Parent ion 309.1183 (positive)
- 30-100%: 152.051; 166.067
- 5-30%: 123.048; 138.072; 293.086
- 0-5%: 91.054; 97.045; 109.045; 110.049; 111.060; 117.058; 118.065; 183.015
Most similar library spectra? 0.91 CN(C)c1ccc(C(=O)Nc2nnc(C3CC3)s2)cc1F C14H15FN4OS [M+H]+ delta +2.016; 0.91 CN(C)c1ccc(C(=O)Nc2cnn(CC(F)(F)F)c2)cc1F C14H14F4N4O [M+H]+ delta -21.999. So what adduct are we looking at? [M+H]+. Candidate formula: C14H17FN4OS. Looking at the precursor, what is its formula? C14H18FN4OS+. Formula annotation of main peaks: 166.067 C9H9FNO+; 152.051 C8H7FNO+; 138.072 C8H9FN+. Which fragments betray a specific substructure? 109.045 = fluorobenzyl. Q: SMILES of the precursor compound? CC(C)c1nnc(NC(=O)c2ccc(N(C)C)c(F)c2)s1. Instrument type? Bruker timsTOF Pro 2. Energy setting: 40 eV. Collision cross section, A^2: 173.2.
